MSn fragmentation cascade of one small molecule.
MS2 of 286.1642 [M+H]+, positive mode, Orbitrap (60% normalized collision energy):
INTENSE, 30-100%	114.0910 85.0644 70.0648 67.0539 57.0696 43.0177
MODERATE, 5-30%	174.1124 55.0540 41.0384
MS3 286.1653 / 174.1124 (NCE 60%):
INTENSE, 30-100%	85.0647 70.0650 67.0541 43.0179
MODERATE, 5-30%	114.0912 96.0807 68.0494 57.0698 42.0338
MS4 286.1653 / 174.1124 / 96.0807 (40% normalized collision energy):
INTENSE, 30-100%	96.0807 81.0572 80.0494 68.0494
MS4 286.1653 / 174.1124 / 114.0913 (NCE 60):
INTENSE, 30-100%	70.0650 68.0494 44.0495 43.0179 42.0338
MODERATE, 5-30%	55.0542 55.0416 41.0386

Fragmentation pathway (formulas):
C14H24NO5+, minus C6H8O2 gives C8H16NO3+, minus C2H6O3 gives C6H10N+
C14H24NO5+, minus C6H8O2 gives C8H16NO3+, minus C2H4O2 gives C6H12NO+
Formula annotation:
C14H23NO5
Name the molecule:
3-[1-(oxan-3-yl)-N-[(oxolan-2-yl)methyl]formamido]propanoic acid
Propose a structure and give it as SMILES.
O=C(O)CCN(CC1CCCO1)C(=O)C1CCCOC1
